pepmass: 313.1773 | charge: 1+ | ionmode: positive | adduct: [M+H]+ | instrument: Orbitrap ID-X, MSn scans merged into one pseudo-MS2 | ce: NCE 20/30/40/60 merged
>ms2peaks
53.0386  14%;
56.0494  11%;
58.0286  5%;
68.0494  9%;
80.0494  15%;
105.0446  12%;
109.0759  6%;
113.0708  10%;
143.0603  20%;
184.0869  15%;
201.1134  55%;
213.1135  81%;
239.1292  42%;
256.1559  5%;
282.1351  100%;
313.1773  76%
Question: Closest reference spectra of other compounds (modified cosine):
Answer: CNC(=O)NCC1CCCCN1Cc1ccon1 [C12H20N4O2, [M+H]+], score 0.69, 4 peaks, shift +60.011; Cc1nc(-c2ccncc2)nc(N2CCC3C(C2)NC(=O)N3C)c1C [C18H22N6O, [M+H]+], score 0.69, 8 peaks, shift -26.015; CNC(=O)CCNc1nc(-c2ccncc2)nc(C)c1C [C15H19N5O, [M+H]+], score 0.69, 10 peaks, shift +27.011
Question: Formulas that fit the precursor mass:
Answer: C16H20N6O (+0.5 ppm), C16H28N2S2 (+2.0 ppm), C14H30FO2PS (+3.9 ppm); 16 CHNOPSFCl formulas within 5 ppm
Question: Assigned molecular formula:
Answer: C16H20N6O
Question: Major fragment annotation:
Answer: 282.1351 C15H16N5O+, 213.1135 C12H13N4+, 201.1134 C11H13N4+
Question: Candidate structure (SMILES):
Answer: CNC(=O)NC1CN(c2nc(-c3ccncc3)nc(C)c2C)C1
